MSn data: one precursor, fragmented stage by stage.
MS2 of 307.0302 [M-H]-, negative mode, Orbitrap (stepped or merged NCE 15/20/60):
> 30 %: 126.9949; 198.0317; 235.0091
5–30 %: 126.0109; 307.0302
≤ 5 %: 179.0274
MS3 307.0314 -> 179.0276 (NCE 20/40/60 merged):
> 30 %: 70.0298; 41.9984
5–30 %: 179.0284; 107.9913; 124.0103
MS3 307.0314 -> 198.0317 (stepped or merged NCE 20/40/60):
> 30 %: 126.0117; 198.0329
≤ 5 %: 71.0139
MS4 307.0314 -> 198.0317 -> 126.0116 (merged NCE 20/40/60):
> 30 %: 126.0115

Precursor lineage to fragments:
C14H12ClN2O2S- -(C5H3NS)-> C9H9ClNO2-
Identify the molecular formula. C14H13ClN2O2S
Structure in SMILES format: N(=Cc1ccsc1)NC(=O)C(C)Oc1ccc(Cl)cc1
Name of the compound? 2-(4-chlorophenoxy)-N'-(3-thienylmethylene)propanohydrazide
